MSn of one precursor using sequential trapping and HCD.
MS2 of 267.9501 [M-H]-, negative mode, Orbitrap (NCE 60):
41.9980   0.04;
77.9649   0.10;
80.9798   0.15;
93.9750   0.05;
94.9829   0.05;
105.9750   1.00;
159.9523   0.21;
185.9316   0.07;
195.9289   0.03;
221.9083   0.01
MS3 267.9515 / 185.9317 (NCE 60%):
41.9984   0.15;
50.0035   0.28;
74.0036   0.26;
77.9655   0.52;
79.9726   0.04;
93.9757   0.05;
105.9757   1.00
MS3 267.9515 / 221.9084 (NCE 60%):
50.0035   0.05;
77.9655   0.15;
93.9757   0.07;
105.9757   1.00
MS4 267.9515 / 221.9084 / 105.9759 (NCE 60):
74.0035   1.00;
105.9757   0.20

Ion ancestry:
C7H7ClNO4S2-, minus C2H7ClO gives C5NO3S2-
C7H7ClNO4S2-, minus C2H6O gives C5HClNO3S2-
{"formula": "C7H8ClNO4S2", "smiles": "CCOC(=O)NS(=O)(=O)c1ccc(Cl)s1"}
